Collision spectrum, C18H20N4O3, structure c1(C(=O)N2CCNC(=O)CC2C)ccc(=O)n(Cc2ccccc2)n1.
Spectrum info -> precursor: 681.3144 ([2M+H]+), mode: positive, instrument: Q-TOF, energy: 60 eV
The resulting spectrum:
91.0551 74 C7H7+
111.0902 3 C6H11N2+
112.0758 5 C6H10NO+
130.0863 3
213.0663 4 C12H9N2O2+
255.1255 26 C14H15N4O+
256.1083 100 C14H14N3O2+
273.1364 18 C14H17N4O2+
299.1507 35 C16H19N4O2+
341.1621 31 C18H21N4O3+
